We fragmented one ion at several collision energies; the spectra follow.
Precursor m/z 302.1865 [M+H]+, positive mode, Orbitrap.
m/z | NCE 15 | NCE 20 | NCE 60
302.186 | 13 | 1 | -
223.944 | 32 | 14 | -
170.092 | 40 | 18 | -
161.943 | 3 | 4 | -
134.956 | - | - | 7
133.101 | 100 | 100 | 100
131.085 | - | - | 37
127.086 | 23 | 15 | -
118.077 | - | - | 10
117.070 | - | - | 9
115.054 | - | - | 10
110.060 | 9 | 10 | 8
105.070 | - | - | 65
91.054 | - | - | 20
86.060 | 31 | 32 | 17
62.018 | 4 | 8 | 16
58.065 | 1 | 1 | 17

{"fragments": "170.092 C7H12N3O2+, 133.101 C10H13+, 131.085 C10H11+, 127.086 C6H11N2O+, 118.077 C9H10+, 110.060 C6H8NO+, 105.070 C8H9+, 91.054 C7H7+", "formula": "C17H23N3O2", "smiles": "CCc1onc(C)c1NC(=O)NC(C)c1cc(C)cc(C)c1"}
